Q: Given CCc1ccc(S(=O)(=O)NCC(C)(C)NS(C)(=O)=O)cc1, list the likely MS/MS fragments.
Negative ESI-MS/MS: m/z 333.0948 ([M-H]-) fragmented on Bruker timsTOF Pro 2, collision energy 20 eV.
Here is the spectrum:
93.9969 15 CH4NO2S-
184.0437 100 C8H10NO2S-
255.1178 21 C12H19N2O2S-
333.0954 64 C13H21N2O4S2-
